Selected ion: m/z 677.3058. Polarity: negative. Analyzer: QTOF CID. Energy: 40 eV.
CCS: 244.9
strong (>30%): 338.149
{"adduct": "[2M-H]-", "formula": "C17H20F3N3O", "precursor_ion": "C34H39F6N6O2-", "fragments": "338.149 C17H19F3N3O-"}
